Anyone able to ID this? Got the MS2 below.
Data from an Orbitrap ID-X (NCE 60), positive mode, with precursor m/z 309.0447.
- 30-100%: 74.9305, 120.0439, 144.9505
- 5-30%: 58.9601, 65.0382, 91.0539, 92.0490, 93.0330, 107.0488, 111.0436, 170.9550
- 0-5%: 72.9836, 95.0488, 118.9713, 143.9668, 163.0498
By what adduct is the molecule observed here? [M+H]+. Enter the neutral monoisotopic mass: 308.0386. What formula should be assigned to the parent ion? C14H14ClN2O2S+. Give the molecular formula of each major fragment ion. 144.9505 C5H2ClOS+, 120.0439 C7H6NO+, 107.0488 C7H7O+, 92.0490 C6H6N+, 65.0382 C5H5+. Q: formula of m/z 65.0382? C5H5+. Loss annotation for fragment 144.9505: C9H12N2O. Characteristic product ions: 91.0539 = benzyl/tropylium. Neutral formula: C14H13ClN2O2S. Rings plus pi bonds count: 9. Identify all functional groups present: amide; benzene ring; thiophene; aryl chloride. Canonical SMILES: CCOc1ccccc1C=NNC(=O)c1ccc(Cl)s1.
